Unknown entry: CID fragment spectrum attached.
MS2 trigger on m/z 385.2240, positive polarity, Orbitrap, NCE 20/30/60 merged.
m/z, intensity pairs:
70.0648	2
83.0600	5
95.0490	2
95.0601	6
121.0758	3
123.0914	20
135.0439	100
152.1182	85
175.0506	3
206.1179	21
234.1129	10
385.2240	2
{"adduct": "[M+H]+", "formula": "C21H28N4O3", "smiles": "COc1ccccc1C(=O)NC(C(=O)N1CCC(c2nccn2C)C1)C(C)C"}
